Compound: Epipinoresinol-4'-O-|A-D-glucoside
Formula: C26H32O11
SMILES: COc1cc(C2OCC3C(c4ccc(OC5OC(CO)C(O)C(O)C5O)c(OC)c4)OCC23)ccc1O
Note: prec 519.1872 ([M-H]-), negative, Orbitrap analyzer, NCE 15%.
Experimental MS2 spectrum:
519.1880|0.02 <C26H31O11->
357.1342|1.00 <C20H21O6->
161.0448|0.07 <C6H9O5->
